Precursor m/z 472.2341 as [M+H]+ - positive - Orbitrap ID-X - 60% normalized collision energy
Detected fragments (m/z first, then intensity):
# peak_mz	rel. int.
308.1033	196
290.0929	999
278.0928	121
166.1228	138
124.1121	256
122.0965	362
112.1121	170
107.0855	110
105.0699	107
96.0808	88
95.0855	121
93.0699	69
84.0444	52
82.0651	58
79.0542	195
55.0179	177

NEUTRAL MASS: 471.2270
FRAGMENTS: 290.0929 C17H12N3O2+, 278.0928 C16H12N3O2+, 166.1228 C10H16NO+, 124.1121 C8H14N+, 122.0965 C8H12N+, 112.1121 C7H14N+, 79.0542 C6H7+, 55.0179 C3H3O+
FORMULA: C27H29N5O3
GROUPS: amide, aniline nitrogen, benzene ring, piperidine, pyrazole
NAME: Zanubrutinib
SMILES: C=CC(=O)N1CCC(C2CCNc3c(C(N)=O)c(-c4ccc(Oc5ccccc5)cc4)nn32)CC1
